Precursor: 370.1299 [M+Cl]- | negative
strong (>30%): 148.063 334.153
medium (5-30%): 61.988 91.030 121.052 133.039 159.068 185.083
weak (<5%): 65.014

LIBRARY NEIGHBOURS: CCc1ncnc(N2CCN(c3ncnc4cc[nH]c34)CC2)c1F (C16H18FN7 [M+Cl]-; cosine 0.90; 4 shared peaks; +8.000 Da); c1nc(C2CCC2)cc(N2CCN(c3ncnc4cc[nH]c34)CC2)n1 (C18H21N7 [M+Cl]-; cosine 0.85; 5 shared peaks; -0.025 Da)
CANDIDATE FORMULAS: C16H17N9 (-0.6 ppm), C9H23F2N5O6 (-3.4 ppm), C15H21N5O4 (+3.4 ppm); 15 CHNOPSFCl formulas within 5 ppm
FORMULA: C16H17N9
NEUTRAL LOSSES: ClH (hydrogen chloride) to 334.153
SMILES: Cn1cnc2c(N3CCN(c4ncnc5cc[nH]c45)CC3)ncnc21
INSTRUMENT: Orbitrap ID-X, MSn scans merged into one pseudo-MS2
COLLISION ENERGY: merged NCE 15/20/40/60
